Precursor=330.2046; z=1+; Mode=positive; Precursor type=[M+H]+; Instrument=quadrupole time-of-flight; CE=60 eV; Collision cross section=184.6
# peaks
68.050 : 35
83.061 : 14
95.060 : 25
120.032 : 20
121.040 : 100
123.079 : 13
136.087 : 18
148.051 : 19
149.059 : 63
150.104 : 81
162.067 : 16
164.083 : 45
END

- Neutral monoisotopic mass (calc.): 329.1964
- PRECURSOR_FORMULA: C16H24N7O+
- Which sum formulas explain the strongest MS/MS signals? 164.083 C8H10N3O+; 162.067 C8H8N3O+; 150.104 C8H12N3+; 148.051 C7H6N3O+; 136.087 C7H10N3+; 121.040 C6H5N2O+; 95.060 C5H7N2+; 68.050 C4H6N+
- Peak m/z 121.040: C6H5N2O+
- Mass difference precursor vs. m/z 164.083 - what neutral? C8H14N4
- Give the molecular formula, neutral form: C16H23N7O
- From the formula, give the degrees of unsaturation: 9
- What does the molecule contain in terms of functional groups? aniline nitrogen; urea; pyridine
- Compound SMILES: C1CCn2nc(CC)nc2C1NC(=O)Nc1ccc(N(C)C)nc1
